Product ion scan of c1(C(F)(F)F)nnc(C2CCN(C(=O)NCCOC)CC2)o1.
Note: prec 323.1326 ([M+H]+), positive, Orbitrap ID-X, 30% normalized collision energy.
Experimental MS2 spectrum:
m/z	109.0759	205.0584	222.0849	248.0642	266.0747	291.1064	323.1314
norm. int.	4	15	100	13	44	83	9
label	C6H9N2+	C8H8F3N2O+	C8H11F3N3O+	C9H9F3N3O2+	-	C11H14F3N4O2+	C12H18F3N4O3+
